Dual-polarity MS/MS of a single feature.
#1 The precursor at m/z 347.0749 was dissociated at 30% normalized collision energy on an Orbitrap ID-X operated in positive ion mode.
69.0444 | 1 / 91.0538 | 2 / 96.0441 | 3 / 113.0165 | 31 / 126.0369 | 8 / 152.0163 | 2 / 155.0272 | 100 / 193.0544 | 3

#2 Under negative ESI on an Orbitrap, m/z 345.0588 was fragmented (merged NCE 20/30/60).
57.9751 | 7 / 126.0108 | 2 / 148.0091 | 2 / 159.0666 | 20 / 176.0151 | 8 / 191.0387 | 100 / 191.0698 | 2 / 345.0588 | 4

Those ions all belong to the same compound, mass 346.0676 from 347.0749 as [M+H]+, 346.0661 from 345.0588 as [M-H]-.
Molecular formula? C14H14N6OS2
Give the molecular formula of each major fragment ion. from the [M-H]- precursor, 191.0387 C8H7N4S-; 159.0666 C8H7N4-
2D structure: CC(=O)Nc1nc(CSc2nnc(-c3ccncc3)n2C)cs1
